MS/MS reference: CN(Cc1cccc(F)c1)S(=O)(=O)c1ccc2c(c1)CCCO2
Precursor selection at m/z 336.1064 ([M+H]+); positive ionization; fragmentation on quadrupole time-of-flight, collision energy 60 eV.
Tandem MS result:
77.0386 120 C6H5+
79.0544 102 C6H7+
83.0293 252
89.0389 26 C7H5+
103.0544 80 C8H7+
105.0339 59 C7H5O+
105.0703 118 C8H9+
109.0451 999 C7H6F+
133.0656 41
147.0810 21
Collision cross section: 174.2
